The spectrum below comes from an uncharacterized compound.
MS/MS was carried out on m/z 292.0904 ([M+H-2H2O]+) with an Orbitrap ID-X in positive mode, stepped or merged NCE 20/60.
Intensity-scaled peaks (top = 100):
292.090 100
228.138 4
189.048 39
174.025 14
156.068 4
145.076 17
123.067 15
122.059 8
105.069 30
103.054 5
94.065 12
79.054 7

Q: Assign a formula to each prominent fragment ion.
189.048 C10H9N2S+; 174.025 C9H6N2S+; 94.065 C6H8N+; 79.054 C6H7+
What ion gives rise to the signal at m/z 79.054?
C6H7+
MolecularFormula:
C17H17N3O2S
Present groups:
amide; alcohol; benzene ring; thiazole
Please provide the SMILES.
Cn1cccc1C(O)CNC(=O)c1csc(-c2ccccc2)n1
